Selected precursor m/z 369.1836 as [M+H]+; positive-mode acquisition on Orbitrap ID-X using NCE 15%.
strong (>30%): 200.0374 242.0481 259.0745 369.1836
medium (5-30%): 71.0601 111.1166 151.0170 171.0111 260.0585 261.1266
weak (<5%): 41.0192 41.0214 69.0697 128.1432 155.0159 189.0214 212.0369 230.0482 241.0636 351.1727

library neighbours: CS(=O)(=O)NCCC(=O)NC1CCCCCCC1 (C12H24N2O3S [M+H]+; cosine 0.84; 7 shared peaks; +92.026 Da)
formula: C18H28N2O4S
fragments: 259.0745 C10H15N2O4S+, 242.0481 C10H12NO4S+, 200.0374 C8H10NO3S+
smiles: O=S(=O)(NCCC(=O)NC1CCCCCCC1)c1ccc(OC)cc1
